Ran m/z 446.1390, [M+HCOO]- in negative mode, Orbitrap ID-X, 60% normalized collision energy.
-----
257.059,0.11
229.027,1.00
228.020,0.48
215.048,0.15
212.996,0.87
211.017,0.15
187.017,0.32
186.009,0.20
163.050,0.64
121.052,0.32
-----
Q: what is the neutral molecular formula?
C20H23N3O4S
Please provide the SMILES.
C(C)(=O)Nc1ccc(OCC)c(S(=O)(=O)NCCc2c[nH]c3ccccc23)c1
